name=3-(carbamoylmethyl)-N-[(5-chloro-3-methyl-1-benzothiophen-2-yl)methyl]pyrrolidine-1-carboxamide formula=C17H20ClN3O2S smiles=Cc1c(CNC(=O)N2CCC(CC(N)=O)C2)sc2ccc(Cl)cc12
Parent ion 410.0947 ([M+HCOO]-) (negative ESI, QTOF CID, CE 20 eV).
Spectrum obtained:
mz = [127.0885, 235.9945, 364.0902]
RelativeIntensity = [41, 72, 100]
ion = ["C6H11N2O-", "C11H7ClNOS-", "C17H19ClN3O2S-"]
Collision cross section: 199.7
